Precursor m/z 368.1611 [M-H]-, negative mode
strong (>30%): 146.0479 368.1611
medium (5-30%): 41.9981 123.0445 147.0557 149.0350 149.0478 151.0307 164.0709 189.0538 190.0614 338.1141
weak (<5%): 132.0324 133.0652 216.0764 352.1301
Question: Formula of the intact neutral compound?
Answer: C20H23N3O4
Question: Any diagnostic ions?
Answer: 41.9981 = cyanate
Question: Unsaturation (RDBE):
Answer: 11
Question: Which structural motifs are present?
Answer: amide; methoxy; benzene ring; imidazole
Question: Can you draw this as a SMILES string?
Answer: COc1cc(C)c(C(C)NC(=O)c2ccc3[nH]c(=O)n(C)c3c2)cc1OC
Question: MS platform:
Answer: Orbitrap ID-X
Question: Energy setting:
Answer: stepped or merged NCE 20/45/60
